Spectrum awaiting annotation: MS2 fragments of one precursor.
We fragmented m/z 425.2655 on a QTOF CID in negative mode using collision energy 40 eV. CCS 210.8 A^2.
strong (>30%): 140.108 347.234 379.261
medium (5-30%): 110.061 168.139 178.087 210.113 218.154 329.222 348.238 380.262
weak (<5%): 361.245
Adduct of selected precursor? [M+HCOO]-. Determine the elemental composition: C21H36N2O4. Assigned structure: N1(C(=O)C2(CC)CCCC2)CCC(O)(CNC(=O)C2(CCOC)CC2)CC1.
